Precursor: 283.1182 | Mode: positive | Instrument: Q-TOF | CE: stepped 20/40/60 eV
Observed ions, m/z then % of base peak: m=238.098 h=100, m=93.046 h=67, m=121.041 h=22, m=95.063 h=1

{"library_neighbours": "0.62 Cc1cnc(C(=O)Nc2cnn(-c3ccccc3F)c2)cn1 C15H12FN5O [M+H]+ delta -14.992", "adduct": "[M+H]+", "candidate_formulas": "C15H14N4O2 (-2.7 ppm), C8H14N10S (-5.1 ppm), C10H17F3N4S (-6.0 ppm), C15H19FO2S (+6.9 ppm); 26 CHNOPSFCl formulas within 10 ppm", "formula": "C15H14N4O2", "fragments": "238.098 C14H12N3O+, 121.041 C6H5N2O+, 93.046 C5H5N2+", "smiles": "Cc1cnc(C(=O)N2c3ccccc3CC2C(N)=O)cn1"}
